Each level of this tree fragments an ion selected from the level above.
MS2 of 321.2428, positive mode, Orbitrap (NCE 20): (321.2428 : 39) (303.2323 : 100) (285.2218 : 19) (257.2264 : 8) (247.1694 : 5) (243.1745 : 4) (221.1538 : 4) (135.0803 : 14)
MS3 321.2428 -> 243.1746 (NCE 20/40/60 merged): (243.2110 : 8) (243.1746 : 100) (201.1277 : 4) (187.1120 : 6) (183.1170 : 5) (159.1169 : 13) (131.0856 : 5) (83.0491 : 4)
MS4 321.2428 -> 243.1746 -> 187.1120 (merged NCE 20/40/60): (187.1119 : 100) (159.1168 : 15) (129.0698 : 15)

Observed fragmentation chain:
C20H33O3+ -(C3H10O2)-> C17H23O+ -(C4H8)-> C13H15O+
Ionization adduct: [M+H]+
Suggest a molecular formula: C20H32O3
What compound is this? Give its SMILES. CC1=CC(=O)CC2C1(C)CCC(C)C2(C)CCC(C)CC(=O)O
Putative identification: DITERPENE DERIV 329
Natural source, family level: Asteraceae
